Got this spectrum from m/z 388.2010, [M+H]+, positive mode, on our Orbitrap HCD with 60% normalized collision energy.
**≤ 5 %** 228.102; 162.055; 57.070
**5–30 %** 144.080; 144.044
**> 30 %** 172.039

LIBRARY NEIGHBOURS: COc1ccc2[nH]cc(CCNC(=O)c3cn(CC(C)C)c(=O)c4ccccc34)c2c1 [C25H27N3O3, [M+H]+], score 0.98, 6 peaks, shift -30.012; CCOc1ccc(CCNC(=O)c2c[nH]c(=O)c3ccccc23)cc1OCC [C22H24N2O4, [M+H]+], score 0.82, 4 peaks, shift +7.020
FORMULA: C24H25N3O2
CLASS: Isoquinolones and derivatives
SMILES: CC(C)Cn1cc(C(=O)NCCc2c[nH]c3ccccc23)c2ccccc2c1=O
